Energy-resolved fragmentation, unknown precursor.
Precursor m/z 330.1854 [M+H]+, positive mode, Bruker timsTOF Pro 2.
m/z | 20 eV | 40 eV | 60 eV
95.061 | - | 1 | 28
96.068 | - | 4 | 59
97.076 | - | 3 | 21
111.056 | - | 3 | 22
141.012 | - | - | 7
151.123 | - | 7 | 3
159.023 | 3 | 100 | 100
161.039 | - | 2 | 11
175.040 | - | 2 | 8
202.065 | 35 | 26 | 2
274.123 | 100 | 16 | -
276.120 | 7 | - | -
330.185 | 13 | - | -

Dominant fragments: 274.123 C11H20N3O3S+; 97.076 C5H9N2+; 96.068 C5H8N2+; 95.061 C5H7N2+. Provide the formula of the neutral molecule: C15H27N3O3S. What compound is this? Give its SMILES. Cc1nn(C(C)(C)C)c(C)c1S(=O)(=O)N1CCOCC1(C)C.
